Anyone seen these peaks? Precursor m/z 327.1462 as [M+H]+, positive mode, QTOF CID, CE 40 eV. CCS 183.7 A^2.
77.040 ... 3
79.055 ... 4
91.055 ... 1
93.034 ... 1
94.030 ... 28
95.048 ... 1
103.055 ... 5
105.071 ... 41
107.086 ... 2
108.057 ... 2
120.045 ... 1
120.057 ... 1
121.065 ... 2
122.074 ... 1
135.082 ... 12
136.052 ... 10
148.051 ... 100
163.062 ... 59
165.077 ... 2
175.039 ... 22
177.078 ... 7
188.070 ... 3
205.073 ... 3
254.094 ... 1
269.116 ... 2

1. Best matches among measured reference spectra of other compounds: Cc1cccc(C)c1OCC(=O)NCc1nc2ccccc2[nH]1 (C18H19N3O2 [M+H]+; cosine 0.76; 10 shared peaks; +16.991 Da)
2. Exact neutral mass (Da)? 326.1379
3. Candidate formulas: C17H18N4O3 (+3.2 ppm), C12H18F4N4O2 (+7.2 ppm), C15H28Cl2O3 (-8.1 ppm), C10H23FN6OS2 (+9.3 ppm), C7H19ClF4N8 (+9.8 ppm); 44 CHNOPSFCl formulas within 10 ppm
4. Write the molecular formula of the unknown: C17H18N4O3
5. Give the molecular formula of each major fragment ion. 177.078 C8H9N4O+; 163.062 C7H7N4O+; 148.051 C7H6N3O+; 136.052 C6H6N3O+; 135.082 C9H11O+; 105.071 C8H9+; 103.055 C8H7+; 79.055 C6H7+
6. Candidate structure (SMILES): o1cccc1-c1n[nH]c(CNC(=O)COc2c(C)cccc2C)n1
